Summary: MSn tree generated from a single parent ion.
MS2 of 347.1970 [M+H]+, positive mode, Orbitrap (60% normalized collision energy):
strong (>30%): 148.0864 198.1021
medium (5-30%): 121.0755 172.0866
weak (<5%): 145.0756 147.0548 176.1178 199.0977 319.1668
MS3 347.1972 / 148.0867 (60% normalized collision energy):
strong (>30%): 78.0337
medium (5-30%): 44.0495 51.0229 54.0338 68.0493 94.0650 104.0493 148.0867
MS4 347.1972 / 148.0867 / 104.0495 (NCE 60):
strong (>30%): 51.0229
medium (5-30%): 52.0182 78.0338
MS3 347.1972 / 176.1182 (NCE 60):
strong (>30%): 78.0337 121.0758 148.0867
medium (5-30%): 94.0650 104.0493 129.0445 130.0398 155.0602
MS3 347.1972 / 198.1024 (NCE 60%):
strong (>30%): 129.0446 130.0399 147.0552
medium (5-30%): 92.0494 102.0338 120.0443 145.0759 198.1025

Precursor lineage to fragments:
C20H23N6+, minus C12H13N3 gives C8H10N3+, minus CH4N2 gives C7H6N+
C20H23N6+, minus C10H9N3 gives C10H14N3+
C20H23N6+, minus C8H11N3 gives C12H12N3+
{"formula": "C20H22N6", "smiles": "C1(c2cc(N3CCN(c4cnc5ccccc5n4)CC3)ncn2)CCC1"}
